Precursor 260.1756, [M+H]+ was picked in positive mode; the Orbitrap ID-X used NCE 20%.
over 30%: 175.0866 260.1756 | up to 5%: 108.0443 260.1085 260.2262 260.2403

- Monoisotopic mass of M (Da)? 259.1685
- Formula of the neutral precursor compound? C15H21N3O
- Parent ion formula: C15H22N3O+
- SMILES: Cc1nc(C2CC2)nc(C)c1C(=O)NCC1CCC1
